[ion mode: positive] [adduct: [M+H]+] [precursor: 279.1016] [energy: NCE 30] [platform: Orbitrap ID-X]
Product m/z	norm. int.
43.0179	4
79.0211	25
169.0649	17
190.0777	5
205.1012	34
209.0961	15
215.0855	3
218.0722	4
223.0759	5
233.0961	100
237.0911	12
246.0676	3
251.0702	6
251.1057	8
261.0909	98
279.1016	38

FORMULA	C18H14O3
CLASS	Prenol lipids / Diterpenoids
SMILES	c12ccc3c(C)cccc3c1C(=O)C(=O)C1=C2OCC1C
NAME	Dihydrotanshinone I
